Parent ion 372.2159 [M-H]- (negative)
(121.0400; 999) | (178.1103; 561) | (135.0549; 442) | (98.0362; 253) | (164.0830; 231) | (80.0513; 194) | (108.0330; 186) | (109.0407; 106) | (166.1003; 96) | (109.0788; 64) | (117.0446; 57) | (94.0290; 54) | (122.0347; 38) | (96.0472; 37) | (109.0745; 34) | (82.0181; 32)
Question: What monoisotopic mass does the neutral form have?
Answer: 373.2226
Question: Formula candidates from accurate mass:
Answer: C18H27N7O2 (+1.5 ppm), C14H33ClFN5O3 (-6.5 ppm), C20H36ClNOS (+6.9 ppm), C17H34F3NO2S (-8.2 ppm), C10H28FN9O5 (+9.2 ppm); 38 CHNOPSFCl formulas within 10 ppm
Question: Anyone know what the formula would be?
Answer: C18H27N7O2
Question: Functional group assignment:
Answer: amide; piperidine
Question: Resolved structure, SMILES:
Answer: O=C(Cn1cnnn1)N1CCCC(Cc2nc(C3CCCCCC3)no2)C1
Question: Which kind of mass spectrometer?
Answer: Bruker timsTOF Pro 2
Question: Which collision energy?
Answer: 60 eV
Question: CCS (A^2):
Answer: 200.5
